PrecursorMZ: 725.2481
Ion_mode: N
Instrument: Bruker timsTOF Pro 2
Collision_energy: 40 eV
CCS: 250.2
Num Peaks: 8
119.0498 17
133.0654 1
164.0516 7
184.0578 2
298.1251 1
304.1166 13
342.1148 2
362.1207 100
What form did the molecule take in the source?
[2M-H]-
Chemical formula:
C19H19F2NO4
Groups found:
carboxylic acid; amide; benzene ring; aryl fluoride
Putative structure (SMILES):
CC(NC(=O)C(C)c1c(F)cccc1F)c1ccc(OCC(=O)O)cc1
